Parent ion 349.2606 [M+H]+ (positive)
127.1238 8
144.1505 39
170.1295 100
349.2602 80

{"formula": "C19H32N4O2", "fragments": "170.1295 C8H16N3O+; 144.1505 C7H18N3+; 127.1238 C7H15N2+", "name": "1-[(1,4-dimethylpiperazin-2-yl)methyl]-3-({3-[(propan-2-yloxy)methyl]phenyl}methyl)urea", "smiles": "CC(C)OCc1cccc(CNC(=O)NCC2CN(C)CCN2C)c1", "instrument": "Bruker timsTOF Pro 2", "collision_energy": "20 eV", "ccs": "184.3"}
